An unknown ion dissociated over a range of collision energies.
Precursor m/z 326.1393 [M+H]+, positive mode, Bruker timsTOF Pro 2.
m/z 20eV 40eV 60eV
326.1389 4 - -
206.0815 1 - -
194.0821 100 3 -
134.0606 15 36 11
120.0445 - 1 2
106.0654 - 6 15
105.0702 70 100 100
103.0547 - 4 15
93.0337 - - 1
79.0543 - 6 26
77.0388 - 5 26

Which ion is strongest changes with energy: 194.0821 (C10H12NO3+) at the low end, 105.0702 (C8H9+) at the high end.
Main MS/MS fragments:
194.0821 C10H12NO3+; 134.0606 C8H8NO+; 106.0654 C7H8N+; 105.0702 C8H9+; 103.0547 C8H7+; 79.0543 C6H7+; 77.0388 C6H5+
Which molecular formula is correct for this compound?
C19H19NO4
Candidate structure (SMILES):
COC(=O)C1CN(C(=O)Cc2ccc(C)cc2)c2ccccc2O1
Exam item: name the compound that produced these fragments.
methyl 4-[2-(4-methylphenyl)acetyl]-3,4-dihydro-2H-1,4-benzoxazine-2-carboxylate
